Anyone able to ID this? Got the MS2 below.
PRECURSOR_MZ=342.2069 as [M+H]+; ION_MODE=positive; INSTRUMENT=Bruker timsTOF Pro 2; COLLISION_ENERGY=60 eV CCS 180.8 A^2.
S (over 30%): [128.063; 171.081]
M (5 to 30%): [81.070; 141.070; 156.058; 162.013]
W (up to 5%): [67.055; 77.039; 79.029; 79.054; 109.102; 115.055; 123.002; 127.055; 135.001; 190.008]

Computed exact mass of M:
341.1991
PRECURSOR_FORMULA:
C21H28NO3+
Give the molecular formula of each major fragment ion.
171.081 C12H11O+, 156.058 C11H8O+, 141.070 C11H9+, 128.063 C10H8+, 81.070 C6H9+, 67.055 C5H7+
m/z 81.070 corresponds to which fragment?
C6H9+
Lost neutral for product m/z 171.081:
C9H17NO2
Formula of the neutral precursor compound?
C21H27NO3
Rings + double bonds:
9
Which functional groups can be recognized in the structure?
amide; methoxy; benzene ring
Compound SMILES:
O(C)c1ccc2cccc(CC(=O)NC3CCOC(C(C)C)C3)c2c1
Name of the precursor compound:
2-(7-methoxynaphthalen-1-yl)-N-[2-(propan-2-yl)oxan-4-yl]acetamide
